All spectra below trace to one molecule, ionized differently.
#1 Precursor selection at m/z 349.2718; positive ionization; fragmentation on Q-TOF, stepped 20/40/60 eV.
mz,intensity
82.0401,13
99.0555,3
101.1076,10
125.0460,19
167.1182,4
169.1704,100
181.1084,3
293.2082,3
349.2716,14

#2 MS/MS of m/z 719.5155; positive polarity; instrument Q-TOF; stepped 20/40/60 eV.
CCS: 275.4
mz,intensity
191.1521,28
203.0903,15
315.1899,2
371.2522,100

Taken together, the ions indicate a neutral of 348.2645 from 349.2718 as [M+H]+; 348.2631 from 719.5155 as [2M+Na]+.
{"formula": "C18H32N6O", "fragments": "from the [2M+Na]+ precursor, 371.2522 C18H32N6NaO+, 203.0903 C8H12N4NaO+, 191.1521 C10H20N2Na+", "smiles": "CC(C)(C)n1ncnc1CNC(=O)N1CCCN(C2CCCC2)CC1"}
